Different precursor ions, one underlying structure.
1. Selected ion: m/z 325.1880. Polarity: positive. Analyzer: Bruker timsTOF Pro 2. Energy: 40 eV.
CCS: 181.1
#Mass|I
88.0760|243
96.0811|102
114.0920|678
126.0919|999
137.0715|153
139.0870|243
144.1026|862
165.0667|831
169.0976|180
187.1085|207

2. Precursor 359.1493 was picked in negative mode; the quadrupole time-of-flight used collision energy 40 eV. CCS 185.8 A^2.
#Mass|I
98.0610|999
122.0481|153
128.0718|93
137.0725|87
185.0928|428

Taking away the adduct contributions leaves 324.1807 from 325.1880 as [M+H]+; 324.1799 from 359.1493 as [M+Cl]-.
Formula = C15H24N4O4
Fragments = from the [M+H]+ precursor, 165.0667 C8H9N2O2+, 144.1026 C7H14NO2+, 139.0870 C7H11N2O+, 126.0919 C7H12NO+, 114.0920 C6H12NO+
Smiles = COc1ccc(NC(=O)NCC2(CO)COCC(C)N2)c(C)n1
Name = 1-{[(3S,5R)-3-(hydroxymethyl)-5-methylmorpholin-3-yl]methyl}-3-(6-methoxy-2-methylpyridin-3-yl)urea
